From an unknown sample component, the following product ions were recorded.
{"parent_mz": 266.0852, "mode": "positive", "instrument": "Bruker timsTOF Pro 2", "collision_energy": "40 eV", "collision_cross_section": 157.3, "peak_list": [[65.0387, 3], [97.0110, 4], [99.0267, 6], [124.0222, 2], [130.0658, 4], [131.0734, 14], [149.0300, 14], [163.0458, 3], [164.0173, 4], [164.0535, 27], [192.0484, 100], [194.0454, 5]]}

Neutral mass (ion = [M+H]+): 266.0852 - 1.0073 = 265.0779 Da.
21 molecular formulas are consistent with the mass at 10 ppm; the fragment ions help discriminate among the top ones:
C7H14F3NO6 +2.3 ppm, 56%
C13H15NO3S +2.5 ppm, 97%
C7H16N5O2PS +6.4 ppm, 90%
The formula C13H15NO3S best accounts for the observed fragments, at +2.5 ppm and RDBE 7.
Assigned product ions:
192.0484 C10H10NOS+, loss of C3H6O2
164.0535 C9H10NS+, loss of C4H6O3
164.0173 C8H6NOS+, loss of C5H10O2
149.0300 C8H7NS+, loss of C5H9O3
Identified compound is ethyl 2-[2-(furan-2-yl)-1,3-thiazol-4-yl]-2-methylpropanoate; C13H15NO3S; CCOC(=O)C(C)(C)c1csc(-c2ccco2)n1
